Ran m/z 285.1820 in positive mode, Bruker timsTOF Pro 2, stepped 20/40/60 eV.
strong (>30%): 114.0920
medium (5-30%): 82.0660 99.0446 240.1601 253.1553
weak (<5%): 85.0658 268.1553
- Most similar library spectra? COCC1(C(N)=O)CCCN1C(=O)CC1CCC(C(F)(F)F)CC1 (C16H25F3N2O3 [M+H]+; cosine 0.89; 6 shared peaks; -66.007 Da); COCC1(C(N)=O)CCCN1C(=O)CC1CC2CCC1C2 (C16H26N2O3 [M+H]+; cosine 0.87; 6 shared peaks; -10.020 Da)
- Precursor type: [M+H]+
- Formula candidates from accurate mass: C14H24N2O4 (+3.9 ppm), C14H24F4O (-5.6 ppm), C15H25FN2S (+8.7 ppm); 12 CHNOPSFCl formulas within 10 ppm
- Formula: C14H24N2O4
- Identify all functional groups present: amide, methoxy, pyrrolidine
- Report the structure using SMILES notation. CCOC1CC(C(=O)N2CCCC2(COC)C(N)=O)C1
- Chemical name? 1-(3-ethoxycyclobutanecarbonyl)-2-(methoxymethyl)pyrrolidine-2-carboxamide
